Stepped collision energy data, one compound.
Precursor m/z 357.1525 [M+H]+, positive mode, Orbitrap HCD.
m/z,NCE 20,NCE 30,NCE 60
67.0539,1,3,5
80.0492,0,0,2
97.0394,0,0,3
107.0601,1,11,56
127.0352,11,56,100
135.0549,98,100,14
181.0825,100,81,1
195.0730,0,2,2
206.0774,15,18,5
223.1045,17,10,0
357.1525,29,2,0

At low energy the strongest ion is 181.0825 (C11H11F2+), but at high energy 127.0352 (C7H5F2+) outgrows it.
Q: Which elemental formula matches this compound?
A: C19H18F2N4O
Q: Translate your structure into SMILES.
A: Fc1ccc(C2(c3noc(CCc4cnccn4)n3)CCCC2)c(F)c1
